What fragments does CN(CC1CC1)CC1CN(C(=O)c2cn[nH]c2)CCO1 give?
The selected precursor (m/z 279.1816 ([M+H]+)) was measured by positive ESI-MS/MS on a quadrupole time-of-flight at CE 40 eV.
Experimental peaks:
(95.0244,100)
(131.1190,40)
(100.0757,40)
(149.0695,8)
(70.0650,7)
(139.0526,7)
(124.1122,7)
(88.0763,6)
(81.0695,5)
(194.0936,4)
(138.0688,4)
(100.1135,4)
(225.1350,3)
(98.0603,3)
(185.1639,2)
